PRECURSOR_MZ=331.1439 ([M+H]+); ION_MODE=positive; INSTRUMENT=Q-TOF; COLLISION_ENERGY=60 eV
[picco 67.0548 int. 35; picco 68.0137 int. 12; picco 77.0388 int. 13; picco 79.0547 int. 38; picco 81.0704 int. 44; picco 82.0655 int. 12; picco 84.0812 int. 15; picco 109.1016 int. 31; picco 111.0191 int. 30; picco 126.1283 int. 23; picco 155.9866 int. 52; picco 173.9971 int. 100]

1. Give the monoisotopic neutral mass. 330.1362
2. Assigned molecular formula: C13H22N4O4S
3. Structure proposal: CCC1(CC)C(NC(=O)c2c[nH]nc2S(N)(=O)=O)CC1OC
